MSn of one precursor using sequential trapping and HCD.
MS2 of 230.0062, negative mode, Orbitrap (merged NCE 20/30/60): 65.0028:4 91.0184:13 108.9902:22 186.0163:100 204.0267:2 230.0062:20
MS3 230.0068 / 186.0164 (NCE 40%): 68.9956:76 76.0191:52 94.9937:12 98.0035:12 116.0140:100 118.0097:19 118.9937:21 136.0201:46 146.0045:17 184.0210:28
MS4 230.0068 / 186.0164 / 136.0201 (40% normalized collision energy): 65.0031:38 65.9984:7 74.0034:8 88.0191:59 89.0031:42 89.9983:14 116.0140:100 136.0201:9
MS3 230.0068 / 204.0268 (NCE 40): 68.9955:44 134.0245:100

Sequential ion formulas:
C9H3F3NO3-, minus CO2 gives C8H3F3NO-, minus CF2 gives C7H3FNO-
Adduct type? [M-H]-. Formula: C9H4F3NO3. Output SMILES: O=C(O)c1ccc2nc(C(F)(F)F)oc2c1. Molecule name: 2-(Trifluoromethyl)-1,3-benzoxazole-6-carboxylic acid.
